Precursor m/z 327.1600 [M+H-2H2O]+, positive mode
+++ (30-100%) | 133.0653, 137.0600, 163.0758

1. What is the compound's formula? C20H26O6
2. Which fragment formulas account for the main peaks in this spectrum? 163.0758 C10H11O2+, 137.0600 C8H9O2+, 133.0653 C9H9O+
3. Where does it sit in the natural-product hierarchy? Shikimates and Phenylpropanoids > Lignans
4. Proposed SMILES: COc1cc(CC(CO)C(CO)Cc2ccc(O)c(OC)c2)ccc1O
5. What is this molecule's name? Secoisolariciresinol
6. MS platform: Orbitrap ID-X
7. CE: 30% (normalized)
